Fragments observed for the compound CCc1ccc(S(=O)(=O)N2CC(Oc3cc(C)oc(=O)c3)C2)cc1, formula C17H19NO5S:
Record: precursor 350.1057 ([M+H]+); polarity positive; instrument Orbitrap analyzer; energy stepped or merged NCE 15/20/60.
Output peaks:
169.0316: 100 (C8H9O2S+)
224.0740: 78 (C11H14NO2S+)
79.0538: 34 (C6H7+)
105.0695: 30 (C8H9+)
123.0800: 26 (C8H11O+)
103.0538: 21 (C8H7+)
350.1055: 14 (C17H20NO5S+)
95.0487: 6 (C6H7O+)
295.0637: 3
91.0539: 2 (C7H7+)
